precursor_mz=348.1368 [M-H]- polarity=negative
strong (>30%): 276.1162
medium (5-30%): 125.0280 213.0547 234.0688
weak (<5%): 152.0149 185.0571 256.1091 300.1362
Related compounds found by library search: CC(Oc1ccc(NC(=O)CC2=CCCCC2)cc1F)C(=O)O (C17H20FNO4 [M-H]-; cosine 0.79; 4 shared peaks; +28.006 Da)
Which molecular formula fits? C17H20FN3O4
Top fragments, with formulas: 276.1162 C14H15FN3O2-; 256.1091 C14H14N3O2-; 234.0688 C11H9FN3O2-; 152.0149 C7H3FNO2-; 125.0280 C6H4FNO-
Top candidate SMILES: Cc1nn(C(C)C)cc1C(=O)Nc1ccc(OC(C)C(=O)O)c(F)c1
MS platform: Bruker timsTOF Pro 2
Energy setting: 40 eV
Collision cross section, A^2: 180.2
